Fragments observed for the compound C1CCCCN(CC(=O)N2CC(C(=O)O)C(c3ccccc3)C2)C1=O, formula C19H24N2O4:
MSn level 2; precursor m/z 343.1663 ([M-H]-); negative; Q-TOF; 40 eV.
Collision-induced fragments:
- high [30-100%]: 117.071
- mid [5-30%]: 169.098	190.088
- low [0-5%]: 151.089
